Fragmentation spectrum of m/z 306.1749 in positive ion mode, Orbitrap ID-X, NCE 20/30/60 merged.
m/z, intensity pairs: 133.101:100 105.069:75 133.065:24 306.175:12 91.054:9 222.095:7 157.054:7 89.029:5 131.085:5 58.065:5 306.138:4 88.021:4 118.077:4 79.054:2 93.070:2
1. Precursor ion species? [M+H]+
2. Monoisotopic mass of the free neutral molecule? 305.1674
3. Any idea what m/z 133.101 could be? C10H13+
4. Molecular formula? C15H23N5S
5. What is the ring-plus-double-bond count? 7
6. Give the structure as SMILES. CC(C)c1ccc(CNCCCSc2nnnn2C)cc1
